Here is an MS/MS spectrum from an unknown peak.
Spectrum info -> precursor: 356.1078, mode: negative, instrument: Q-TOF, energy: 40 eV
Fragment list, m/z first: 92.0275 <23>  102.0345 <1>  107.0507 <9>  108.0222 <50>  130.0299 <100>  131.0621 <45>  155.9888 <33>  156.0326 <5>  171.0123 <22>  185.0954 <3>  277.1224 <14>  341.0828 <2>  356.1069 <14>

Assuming [M-H]-, what neutral mass results? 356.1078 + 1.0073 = 357.1151 Da.
Candidates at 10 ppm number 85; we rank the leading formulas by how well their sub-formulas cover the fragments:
C18H19N3O3S +1.0 ppm, 100%
C15H20FN3O4S -2.2 ppm, 100%
C13H20ClN7OS +3.4 ppm, 100%
C15H17F2N3O5 +4.1 ppm, 100%
The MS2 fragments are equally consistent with C18H19N3O3S and with C15H17F2N3O5; C18H19N3O3S is the formula (+1.0 ppm, RDBE 11).
Here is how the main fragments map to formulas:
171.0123 C7H7O3S-, loss of C11H11N3
155.9888 C4H2N3O2S-, loss of C14H16O
107.0507 C7H7O-, loss of C11H11N3O2S
Substructures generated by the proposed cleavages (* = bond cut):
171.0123 *S(=O)(=O)c1ccc(OC)cc1
155.9888 *n1nc(C)cc1NS(*)(=O)=O
107.0507 *c1ccc(OC)cc1
So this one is 4-methoxy-N-[3-methyl-1-(4-methylphenyl)-1H-pyrazol-5-yl]benzene-1-sulfonamide, C18H19N3O3S, with SMILES COc1ccc(S(=O)(=O)Nc2cc(C)nn2-c2ccc(C)cc2)cc1.
